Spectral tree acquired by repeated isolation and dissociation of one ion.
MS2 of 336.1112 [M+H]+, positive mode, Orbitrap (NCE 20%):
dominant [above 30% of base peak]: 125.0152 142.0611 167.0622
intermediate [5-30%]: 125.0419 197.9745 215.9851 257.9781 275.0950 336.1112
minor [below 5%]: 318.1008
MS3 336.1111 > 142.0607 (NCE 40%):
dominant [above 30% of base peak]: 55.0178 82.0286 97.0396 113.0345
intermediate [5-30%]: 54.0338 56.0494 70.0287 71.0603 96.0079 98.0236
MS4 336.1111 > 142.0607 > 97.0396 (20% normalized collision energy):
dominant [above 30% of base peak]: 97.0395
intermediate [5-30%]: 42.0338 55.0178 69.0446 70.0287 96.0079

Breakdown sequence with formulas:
C16H19ClN3O3+ -(C11H11ClO)-> C5H8N3O2+ -(CH3NO)-> C4H5N2O+
Molecular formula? C16H18ClN3O3. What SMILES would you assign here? C(=O)(NCc1cc(=O)[nH]c(=O)[nH]1)C(CCC)c1ccc(Cl)cc1.
